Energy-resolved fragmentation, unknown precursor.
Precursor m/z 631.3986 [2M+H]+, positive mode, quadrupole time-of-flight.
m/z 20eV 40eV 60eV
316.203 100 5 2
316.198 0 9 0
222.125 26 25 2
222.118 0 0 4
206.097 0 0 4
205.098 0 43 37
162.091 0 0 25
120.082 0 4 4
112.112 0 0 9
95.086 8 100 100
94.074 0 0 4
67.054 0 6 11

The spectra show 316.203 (C18H26N3O2+) as the strongest signal at low energy, with 95.086 (C7H11+) taking its place at high energy.
Fragments	316.203 C18H26N3O2+; 222.125 C11H16N3O2+; 205.098 C11H13N2O2+; 162.091 C10H12NO+; 95.086 C7H11+; 67.054 C5H7+
Formula	C18H25N3O2
Smiles	CC(=O)Nc1ccc(CCNC(=O)NC(C2CC2)C2CC2)cc1
